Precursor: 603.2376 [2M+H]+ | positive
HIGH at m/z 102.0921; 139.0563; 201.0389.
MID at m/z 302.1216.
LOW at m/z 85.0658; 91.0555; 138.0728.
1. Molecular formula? C14H20FNO3S
2. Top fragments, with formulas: 302.1216 C14H21FNO3S+; 102.0921 C5H12NO+
3. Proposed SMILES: CCCCC(=O)NC(C)c1ccc(S(C)(=O)=O)c(F)c1
4. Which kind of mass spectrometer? Bruker timsTOF Pro 2
5. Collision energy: 60 eV
6. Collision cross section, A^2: 226.2
